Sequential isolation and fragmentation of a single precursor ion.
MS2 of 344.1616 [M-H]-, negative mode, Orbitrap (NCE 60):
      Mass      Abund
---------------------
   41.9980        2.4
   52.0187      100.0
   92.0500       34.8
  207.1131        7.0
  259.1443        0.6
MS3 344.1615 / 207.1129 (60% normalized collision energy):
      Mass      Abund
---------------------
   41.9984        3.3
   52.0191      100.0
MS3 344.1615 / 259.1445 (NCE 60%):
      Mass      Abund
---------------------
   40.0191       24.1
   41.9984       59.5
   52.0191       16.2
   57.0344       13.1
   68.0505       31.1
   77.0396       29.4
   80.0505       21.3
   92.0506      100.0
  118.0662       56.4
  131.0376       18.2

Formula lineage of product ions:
C18H22N3O4-, minus C7H7NO2 gives C11H15N2O2-
C18H22N3O4-, minus C3H3NO2 gives C15H19N2O2-
Formula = C18H23N3O4
Smiles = CC1(C)CC(NC(=O)C2CC(C(=O)O)=NN2c2ccccc2)CCO1
Name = 5-[(2,2-dimethyloxan-4-yl)carbamoyl]-1-phenyl-4,5-dihydro-1H-pyrazole-3-carboxylic acid
